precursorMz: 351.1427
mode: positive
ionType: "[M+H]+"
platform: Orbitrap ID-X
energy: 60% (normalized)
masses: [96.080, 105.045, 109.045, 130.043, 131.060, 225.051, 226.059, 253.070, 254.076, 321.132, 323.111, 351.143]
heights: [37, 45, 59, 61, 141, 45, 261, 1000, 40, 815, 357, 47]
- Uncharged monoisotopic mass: 350.1354
- Formula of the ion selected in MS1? C17H18F3N4O+
- Annotate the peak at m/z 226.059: C10H7F3N3+
- Loss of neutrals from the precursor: C2H4 (ethylene) to 323.111, CH2O (formaldehyde) to 321.132
- Neutral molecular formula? C17H17F3N4O
- Functional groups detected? aniline nitrogen; pyridine; piperidine; pyrimidine; trifluoromethyl
- Predicted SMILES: FC(F)(F)c1cc(N2CCC3(CCO3)CC2)nc(-c2ccncc2)n1
